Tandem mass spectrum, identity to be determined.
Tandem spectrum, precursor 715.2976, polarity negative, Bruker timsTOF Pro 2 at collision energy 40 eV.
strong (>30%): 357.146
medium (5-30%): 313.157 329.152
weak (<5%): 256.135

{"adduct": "[2M-H]-", "formula": "C19H22N2O5", "smiles": "o1cc(C(=O)N2CC(C(=O)NC)CCC2C(=O)O)c2cc(C)c(C)cc12"}
